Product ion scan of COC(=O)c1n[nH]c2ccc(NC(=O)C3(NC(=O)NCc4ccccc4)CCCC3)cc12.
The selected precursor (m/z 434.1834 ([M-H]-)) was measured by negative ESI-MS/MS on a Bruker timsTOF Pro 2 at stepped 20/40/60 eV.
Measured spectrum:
#Product m/z,Intensity,Ion
131.048,2,
158.036,3,C8H4N3O-
189.055,12,
190.062,35,C9H8N3O2-
200.047,5,C10H6N3O2-
241.099,3,C14H13N2O2-
269.105,3,C14H13N4O2-
284.105,5,C15H14N3O3-
301.131,54,C15H17N4O3-
327.110,7,C16H15N4O4-
434.184,100,C23H24N5O4-
